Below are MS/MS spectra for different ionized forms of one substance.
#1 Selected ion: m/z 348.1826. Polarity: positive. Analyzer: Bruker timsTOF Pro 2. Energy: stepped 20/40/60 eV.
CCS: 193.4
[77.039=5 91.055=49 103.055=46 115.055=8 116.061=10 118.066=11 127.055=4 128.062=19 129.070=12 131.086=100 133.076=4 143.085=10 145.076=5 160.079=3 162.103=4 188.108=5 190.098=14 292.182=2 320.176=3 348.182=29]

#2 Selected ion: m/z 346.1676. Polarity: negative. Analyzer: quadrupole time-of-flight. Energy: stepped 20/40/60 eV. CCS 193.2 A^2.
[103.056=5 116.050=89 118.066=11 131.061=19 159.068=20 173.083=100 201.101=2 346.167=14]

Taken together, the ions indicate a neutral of 347.1753 from 348.1826 as [M+H]+; 347.1749 from 346.1676 as [M-H]-.
FORMULA: C20H21N5O
FRAGMENTS: from the [M-H]- precursor, 173.083 C9H9N4-; 159.068 C8H7N4-; 118.066 C8H8N-; 116.050 C8H6N-; 103.056 C8H7-
SMILES: Cc1ccc(-c2nnn(CC(=O)NCC3(c4ccccc4)CC3)n2)cc1
